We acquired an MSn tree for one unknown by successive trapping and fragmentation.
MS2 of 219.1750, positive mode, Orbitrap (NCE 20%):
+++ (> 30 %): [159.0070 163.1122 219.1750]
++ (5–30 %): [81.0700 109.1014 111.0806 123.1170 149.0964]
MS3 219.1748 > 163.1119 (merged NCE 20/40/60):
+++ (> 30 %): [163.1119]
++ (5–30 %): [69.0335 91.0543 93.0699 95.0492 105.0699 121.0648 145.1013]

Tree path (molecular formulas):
C15H23O+ -(C4H8)-> C11H15O+
1. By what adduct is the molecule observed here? [M+H]+
2. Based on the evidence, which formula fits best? C15H22O
3. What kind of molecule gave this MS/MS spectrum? Prenol lipids / Sesquiterpenoids
4. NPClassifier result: Terpenoids / Sesquiterpenoids / Eremophilane sesquiterpenoids
5. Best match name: Nootkatone
6. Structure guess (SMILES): C=C(C)C1CCC2=CC(=O)CC(C)C2(C)C1
7. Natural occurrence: Cyperus rotundus, Citrus maxima, Alpinia oxyphylla, among others
